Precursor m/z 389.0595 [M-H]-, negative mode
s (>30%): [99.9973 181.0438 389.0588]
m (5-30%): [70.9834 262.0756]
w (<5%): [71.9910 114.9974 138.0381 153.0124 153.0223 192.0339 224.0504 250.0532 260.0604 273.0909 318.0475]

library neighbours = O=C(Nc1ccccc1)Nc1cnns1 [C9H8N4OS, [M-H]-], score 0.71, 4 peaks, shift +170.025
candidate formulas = C16H15ClN6O2S (+0.5 ppm), C11H23N2O7PS2 (-4.2 ppm), C11H13ClF2N10S (-8.8 ppm); 213 CHNOPSFCl formulas within 10 ppm
formula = C16H15ClN6O2S
groups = urea, benzene ring, piperidine, aryl chloride
smiles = C1CC(c2nc(-c3ccc(Cl)cc3)no2)CN(C(=O)Nc2cnns2)C1
instrument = Bruker timsTOF Pro 2
collision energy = 20/40/60 eV combined
ccs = 198.4
